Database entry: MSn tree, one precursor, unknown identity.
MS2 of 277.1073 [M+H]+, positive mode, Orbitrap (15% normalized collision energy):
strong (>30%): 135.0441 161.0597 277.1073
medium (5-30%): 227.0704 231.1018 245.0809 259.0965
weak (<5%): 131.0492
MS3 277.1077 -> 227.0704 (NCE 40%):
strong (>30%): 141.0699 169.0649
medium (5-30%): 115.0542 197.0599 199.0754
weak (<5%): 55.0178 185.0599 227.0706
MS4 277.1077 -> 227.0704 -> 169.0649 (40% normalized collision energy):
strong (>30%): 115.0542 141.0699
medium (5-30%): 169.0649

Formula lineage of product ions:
C15H17O5+ -(CH6O2)-> C14H11O3+ -(C2H2O2)-> C12H9O+
formula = C15H16O5
np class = Shikimates and Phenylpropanoids / Styrylpyrones
smiles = COC1=CC(=O)OC(CCc2ccc3c(c2)OCO3)C1
name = Dihydromethysticin
main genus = Piper
